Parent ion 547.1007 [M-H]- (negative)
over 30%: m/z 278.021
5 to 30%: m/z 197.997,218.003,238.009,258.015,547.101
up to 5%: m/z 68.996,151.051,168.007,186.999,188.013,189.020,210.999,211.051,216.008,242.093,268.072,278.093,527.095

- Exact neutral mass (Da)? 548.1095
- Assigned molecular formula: C23H16F8N4O3
- Fragment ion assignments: 278.021 C9H4F8N-, 258.015 C9H3F7N-, 238.009 C9H2F6N-
- 2D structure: CNC(=O)c1cc(Oc2ccc(NC(=O)Nc3cc(C(F)(C(F)(F)F)C(F)(F)F)ccc3F)cc2)ccn1
- Proposed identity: APS6-45
- Instrument: Orbitrap ID-X
- CE: NCE 15/20/60 merged
